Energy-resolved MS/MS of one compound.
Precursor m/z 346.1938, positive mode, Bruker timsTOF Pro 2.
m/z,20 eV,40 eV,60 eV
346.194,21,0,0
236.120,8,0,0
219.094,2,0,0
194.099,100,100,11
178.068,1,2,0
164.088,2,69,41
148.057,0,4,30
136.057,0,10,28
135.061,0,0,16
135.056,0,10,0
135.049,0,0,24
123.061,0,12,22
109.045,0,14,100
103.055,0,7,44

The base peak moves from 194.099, C11H13FNO+, at the lowest energy to 109.045, C7H6F+, at the highest.
Selected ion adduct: [M+H]+. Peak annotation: 194.099 C11H13FNO+; 164.088 C10H11FN+; 148.057 C9H7FN+; 136.057 C8H7FN+; 135.061 C9H8F+; 135.049 C8H6FN+; 123.061 C8H8F+; 109.045 C7H6F+. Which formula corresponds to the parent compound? C19H24FN3O2. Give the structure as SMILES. Fc1ccccc1C1CN(Cc2noc(C3CCCCC3)n2)CCO1. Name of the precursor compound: 4-[(5-cyclohexyl-1,2,4-oxadiazol-3-yl)methyl]-2-(2-fluorophenyl)morpholine.
